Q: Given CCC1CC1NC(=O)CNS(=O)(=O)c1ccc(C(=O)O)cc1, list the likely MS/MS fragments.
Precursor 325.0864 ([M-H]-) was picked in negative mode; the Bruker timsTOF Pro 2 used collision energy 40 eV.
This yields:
77.040 ... 10 = C6H5- | 92.051 ... 15 = C6H6N- | 93.035 ... 2 = C6H5O- | 139.088 ... 3 = C7H11N2O- | 141.002 ... 100 = C6H5O2S- | 141.104 ... 4 = C7H13N2O- | 156.013 ... 80 = C6H6NO2S- | 200.003 ... 3 = C7H6NO4S- | 213.035 ... 2 = C8H9N2O3S-
CCS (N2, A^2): 174.4
